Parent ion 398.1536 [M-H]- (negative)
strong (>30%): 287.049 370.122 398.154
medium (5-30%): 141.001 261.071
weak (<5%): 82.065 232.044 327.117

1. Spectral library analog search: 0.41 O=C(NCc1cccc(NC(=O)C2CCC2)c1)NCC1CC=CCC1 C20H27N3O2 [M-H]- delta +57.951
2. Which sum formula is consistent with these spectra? C21H25N3O3S
3. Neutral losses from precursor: C2H4 (ethylene) to 370.122
4. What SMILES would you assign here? O=C(NCc1ccccc1NS(=O)(=O)c1ccccc1)N1CCCC12CCC2
5. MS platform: Bruker timsTOF Pro 2
6. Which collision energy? 40 eV
7. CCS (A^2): 197.0
